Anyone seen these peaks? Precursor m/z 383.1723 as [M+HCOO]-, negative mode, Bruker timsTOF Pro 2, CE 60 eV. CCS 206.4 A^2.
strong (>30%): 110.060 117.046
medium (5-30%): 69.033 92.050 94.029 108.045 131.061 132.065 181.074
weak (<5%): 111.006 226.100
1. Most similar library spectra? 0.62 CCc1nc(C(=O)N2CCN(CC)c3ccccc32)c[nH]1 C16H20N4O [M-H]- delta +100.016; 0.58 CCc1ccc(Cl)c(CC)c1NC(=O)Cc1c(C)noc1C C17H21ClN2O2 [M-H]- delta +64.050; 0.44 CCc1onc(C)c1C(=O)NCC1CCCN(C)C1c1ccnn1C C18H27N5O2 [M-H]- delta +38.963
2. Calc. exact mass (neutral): 338.1743
3. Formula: C19H22N4O2
4. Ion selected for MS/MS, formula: C20H23N4O4-
5. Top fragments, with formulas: 117.046 C7H5N2-, 110.060 C6H8NO-, 108.045 C6H6NO-, 92.050 C6H6N-, 69.033 C4H5O-
6. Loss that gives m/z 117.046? C13H18N2O4
7. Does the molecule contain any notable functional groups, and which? amide, aniline nitrogen, nitrile, benzene ring, piperidine
8. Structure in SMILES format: Cc1noc(C)c1CC(=O)NC1CCCN(c2ccccc2C#N)C1
